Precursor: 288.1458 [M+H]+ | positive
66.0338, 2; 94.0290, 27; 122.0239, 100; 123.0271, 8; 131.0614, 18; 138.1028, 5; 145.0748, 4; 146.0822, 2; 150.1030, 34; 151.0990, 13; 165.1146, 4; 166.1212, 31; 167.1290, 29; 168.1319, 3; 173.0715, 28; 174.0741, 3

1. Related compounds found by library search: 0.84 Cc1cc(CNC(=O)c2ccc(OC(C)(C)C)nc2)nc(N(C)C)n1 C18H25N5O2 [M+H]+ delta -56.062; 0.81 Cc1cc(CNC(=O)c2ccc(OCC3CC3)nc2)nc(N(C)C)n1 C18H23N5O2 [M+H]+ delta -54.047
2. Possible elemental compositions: C14H17N5O2 (+1.0 ppm), C11H23F2NO3S (+6.5 ppm), C8H19F2N5O4 (-6.9 ppm); 19 CHNOPSFCl formulas within 10 ppm
3. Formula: C14H17N5O2
4. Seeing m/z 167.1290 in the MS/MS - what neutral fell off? C6H3NO2
5. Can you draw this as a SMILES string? CN(C)c1nc(C)cc(CNC(=O)c2ccc(O)nc2)n1
6. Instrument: Bruker timsTOF Pro 2
7. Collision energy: 40 eV
8. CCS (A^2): 173.5
